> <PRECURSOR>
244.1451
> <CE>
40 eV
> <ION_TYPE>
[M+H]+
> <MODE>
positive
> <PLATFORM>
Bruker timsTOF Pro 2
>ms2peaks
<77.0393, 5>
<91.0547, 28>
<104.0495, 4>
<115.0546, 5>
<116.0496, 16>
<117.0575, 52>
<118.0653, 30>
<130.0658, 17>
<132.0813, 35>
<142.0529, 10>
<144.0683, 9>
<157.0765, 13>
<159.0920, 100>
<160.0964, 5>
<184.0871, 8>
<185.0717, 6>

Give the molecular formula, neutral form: C14H17N3O
Annotated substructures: amide, benzene ring, pyrazole
What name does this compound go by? 3-(1-methyl-1H-pyrazol-4-yl)-N-(propan-2-yl)benzamide
Proposed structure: CC(C)NC(=O)c1cccc(-c2cnn(C)c2)c1
